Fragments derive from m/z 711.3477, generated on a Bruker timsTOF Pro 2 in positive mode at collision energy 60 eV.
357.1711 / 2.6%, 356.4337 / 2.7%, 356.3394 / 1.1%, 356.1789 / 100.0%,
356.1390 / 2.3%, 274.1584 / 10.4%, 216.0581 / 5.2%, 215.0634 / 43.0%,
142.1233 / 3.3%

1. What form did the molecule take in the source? [2M+H]+
2. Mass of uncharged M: 355.1707
3. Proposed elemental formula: C17H23F2N3O3
4. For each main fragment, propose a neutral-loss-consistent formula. 142.1233 C8H16NO+
5. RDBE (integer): 7
6. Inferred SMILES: CC1(C2CC2)CN(C(=O)NCc2ccncc2OCC(F)F)CCO1
